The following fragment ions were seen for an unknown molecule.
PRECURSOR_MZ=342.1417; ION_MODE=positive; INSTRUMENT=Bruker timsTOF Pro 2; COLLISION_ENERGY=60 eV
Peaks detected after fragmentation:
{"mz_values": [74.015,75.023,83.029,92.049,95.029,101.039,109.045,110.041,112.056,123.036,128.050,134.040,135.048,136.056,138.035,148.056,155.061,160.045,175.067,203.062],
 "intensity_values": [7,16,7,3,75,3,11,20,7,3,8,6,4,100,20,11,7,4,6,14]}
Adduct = [M+H]+
Formula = C19H17F2N3O
Smiles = CCN(C(=O)c1cnn(-c2ccccc2F)c1C)c1cccc(F)c1
